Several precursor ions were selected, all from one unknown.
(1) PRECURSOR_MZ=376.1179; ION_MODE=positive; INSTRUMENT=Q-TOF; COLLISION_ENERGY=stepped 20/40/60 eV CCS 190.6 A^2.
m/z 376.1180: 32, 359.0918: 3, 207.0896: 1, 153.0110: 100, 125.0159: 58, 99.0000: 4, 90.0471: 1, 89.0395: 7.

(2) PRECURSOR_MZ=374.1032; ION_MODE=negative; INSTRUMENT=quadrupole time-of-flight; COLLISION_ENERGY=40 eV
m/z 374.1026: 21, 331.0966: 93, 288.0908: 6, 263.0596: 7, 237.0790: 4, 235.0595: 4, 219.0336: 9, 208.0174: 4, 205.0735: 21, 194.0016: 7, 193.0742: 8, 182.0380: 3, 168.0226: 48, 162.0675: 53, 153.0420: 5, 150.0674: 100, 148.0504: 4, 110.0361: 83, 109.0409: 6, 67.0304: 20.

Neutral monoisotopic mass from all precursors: 375.1106 from 376.1179 as [M+H]+; 375.1105 from 374.1032 as [M-H]-.
FORMULA	C17H18ClN5O3
FRAGMENTS	from the [M+H]+ precursor, 359.0918 C17H16ClN4O3+; 153.0110 C8H6ClO+; 125.0159 C7H6Cl+; 89.0395 C7H5+
SMILES	[nH]1nc(C(=O)NC2CCN(C(=O)c3cc(Cl)ccc3C)C2)cc1C(N)=O
NAME	N3-[1-(5-chloro-2-methylbenzoyl)pyrrolidin-3-yl]-1H-pyrazole-3,5-dicarboxamide
